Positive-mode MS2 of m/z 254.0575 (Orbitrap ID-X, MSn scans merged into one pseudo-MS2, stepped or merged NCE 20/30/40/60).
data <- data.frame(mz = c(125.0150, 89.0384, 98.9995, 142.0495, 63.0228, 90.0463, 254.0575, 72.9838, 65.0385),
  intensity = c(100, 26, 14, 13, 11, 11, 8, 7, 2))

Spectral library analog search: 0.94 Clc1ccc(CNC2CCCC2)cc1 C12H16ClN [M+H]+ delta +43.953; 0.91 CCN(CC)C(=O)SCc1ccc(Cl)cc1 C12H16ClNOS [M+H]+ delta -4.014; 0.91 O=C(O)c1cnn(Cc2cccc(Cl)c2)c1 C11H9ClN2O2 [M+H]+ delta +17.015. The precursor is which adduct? [M+H]+. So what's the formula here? C12H12ClNO3. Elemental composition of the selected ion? C12H13ClNO3+. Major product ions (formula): 142.0495 C6H8NO3+, 125.0150 C7H6Cl+, 90.0463 C7H6+, 89.0384 C7H5+. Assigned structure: O=C(O)C1CC(=O)N(Cc2ccc(Cl)cc2)C1.
